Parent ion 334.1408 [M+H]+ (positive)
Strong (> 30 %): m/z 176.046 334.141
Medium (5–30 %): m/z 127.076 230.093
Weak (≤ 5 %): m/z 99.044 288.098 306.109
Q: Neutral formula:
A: C16H19N3O5
Q: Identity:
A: ethyl 4-({3-methyl-[1,2]oxazolo[5,4-b]pyridin-5-yl}carbamoyl)oxane-4-carboxylate
Q: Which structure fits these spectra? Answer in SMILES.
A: Cc1noc2ncc(NC(=O)C3(C(=O)OCC)CCOCC3)cc12
Q: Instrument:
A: Bruker timsTOF Pro 2
Q: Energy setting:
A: 20 eV
Q: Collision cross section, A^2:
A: 183.7
